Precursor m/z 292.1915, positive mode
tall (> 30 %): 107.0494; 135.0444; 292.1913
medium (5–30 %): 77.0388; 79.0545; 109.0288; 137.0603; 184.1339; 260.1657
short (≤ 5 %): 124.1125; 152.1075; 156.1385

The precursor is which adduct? [M+H]+. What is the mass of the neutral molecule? 291.1834. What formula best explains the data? C17H25NO3. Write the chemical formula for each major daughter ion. 260.1657 C16H22NO2+; 135.0444 C8H7O2+; 107.0494 C7H7O+; 79.0545 C6H7+; 77.0388 C6H5+. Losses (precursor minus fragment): CH4O (methanol) to 260.1657. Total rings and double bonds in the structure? 6. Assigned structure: COCCC1CCCCN(C(=O)c2ccoc2C2CC2)C1. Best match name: 1-(2-cyclopropylfuran-3-carbonyl)-3-(2-methoxyethyl)azepane. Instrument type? Bruker timsTOF Pro 2. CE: stepped 20/40/60 eV. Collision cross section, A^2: 167.4.
